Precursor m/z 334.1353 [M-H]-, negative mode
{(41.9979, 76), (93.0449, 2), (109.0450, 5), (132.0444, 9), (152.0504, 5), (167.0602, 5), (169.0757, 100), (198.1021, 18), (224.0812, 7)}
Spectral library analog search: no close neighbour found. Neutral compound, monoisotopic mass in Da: 335.1434. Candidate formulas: C10H24F3N5S2 (+0.2 ppm), C12H22FN5O3S (-0.5 ppm), C20H18FN3O (-2.4 ppm), C14H26ClN3O2S (-2.5 ppm), C22H22ClN (-4.5 ppm); 24 CHNOPSFCl formulas within 5 ppm. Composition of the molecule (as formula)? C20H18FN3O. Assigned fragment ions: 198.1021 C12H12N3-; 169.0757 C11H9N2-; 41.9979 CNO-. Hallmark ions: 41.9979 = cyanate. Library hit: 2-(2-FLUOROPHENYL)-1-{4-PHENYL-1H,4H,5H,6H,7H-IMIDAZO[4,5-C]PYRIDIN-5-YL}ETHAN-1-ONE. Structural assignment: O=C(Cc1ccccc1F)N1CCc2[nH]cnc2C1c1ccccc1. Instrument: Orbitrap ID-X. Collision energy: NCE 30%.
